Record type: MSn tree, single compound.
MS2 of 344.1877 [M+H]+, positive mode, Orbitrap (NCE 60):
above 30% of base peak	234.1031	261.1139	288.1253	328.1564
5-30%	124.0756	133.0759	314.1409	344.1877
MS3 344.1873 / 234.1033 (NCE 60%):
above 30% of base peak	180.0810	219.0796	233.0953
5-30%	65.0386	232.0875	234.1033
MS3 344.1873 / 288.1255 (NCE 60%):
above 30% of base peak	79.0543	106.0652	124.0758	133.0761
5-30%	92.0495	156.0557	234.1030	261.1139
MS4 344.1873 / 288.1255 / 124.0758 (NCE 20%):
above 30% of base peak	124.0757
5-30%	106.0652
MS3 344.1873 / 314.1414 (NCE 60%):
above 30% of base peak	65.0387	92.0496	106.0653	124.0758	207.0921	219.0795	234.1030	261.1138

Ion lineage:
C21H22N5+, minus C6H10N2 gives C15H12N3+
C21H22N5+, minus C4H8 gives C17H14N5+
C21H22N5+, minus C2H6 gives C19H16N5+
{"formula": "C21H21N5", "class": "Benzodiazines", "smiles": "Cc1cccc(-c2[nH]c(C(C)(C)C)nc2-c2ccc3nccnc3c2)n1"}
